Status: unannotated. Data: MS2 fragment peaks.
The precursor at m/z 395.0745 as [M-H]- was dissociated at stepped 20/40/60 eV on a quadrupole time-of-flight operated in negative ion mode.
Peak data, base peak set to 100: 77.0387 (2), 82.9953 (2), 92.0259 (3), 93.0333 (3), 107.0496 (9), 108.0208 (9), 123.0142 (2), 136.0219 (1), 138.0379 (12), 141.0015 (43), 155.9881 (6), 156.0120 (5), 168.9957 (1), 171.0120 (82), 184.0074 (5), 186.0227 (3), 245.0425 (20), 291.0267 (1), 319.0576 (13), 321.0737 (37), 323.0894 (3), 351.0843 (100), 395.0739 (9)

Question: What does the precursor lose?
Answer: CO2 (carbon dioxide) to 351.0843
Question: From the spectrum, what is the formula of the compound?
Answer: C17H20N2O5S2
Question: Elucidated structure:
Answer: COc1ccc(S(=O)(=O)N2CCN(Cc3csc(C(=O)O)c3)CC2)cc1
Question: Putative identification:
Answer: 4-{[4-(4-methoxybenzenesulfonyl)piperazin-1-yl]methyl}thiophene-2-carboxylic acid
